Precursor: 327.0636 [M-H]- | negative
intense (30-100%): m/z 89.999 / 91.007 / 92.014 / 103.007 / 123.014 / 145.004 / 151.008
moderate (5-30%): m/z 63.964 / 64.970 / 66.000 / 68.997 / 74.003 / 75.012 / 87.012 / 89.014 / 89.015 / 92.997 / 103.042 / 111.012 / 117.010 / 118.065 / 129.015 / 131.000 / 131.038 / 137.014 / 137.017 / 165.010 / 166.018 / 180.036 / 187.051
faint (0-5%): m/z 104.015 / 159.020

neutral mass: 328.0705
formula: C11H15F3N2O4S
precursor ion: C11H14F3N2O4S-
groups: amide, sulfonamide, furan, trifluoromethyl
name: 5-(methylsulfamoyl)-N-propyl-N-(2,2,2-trifluoroethyl)furan-2-carboxamide
smiles: CCCN(CC(F)(F)F)C(=O)c1ccc(S(=O)(=O)NC)o1
instrument: Bruker timsTOF Pro 2
collision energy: 60 eV
ccs: 165.9
